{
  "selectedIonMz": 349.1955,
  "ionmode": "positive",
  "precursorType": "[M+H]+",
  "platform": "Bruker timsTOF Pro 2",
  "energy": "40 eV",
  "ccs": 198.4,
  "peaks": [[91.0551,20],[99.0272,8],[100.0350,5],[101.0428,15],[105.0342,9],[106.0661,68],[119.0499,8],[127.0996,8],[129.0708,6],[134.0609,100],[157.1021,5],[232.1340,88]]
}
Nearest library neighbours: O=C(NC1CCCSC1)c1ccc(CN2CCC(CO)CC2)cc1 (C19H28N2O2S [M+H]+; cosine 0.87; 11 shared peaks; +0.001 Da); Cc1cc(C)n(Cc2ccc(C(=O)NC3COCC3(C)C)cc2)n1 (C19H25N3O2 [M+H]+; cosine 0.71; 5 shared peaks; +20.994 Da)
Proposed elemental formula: C19H28N2O2S
Give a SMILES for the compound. O=C(NCC1CCCS1)c1ccc(CN2CCC(CO)CC2)cc1
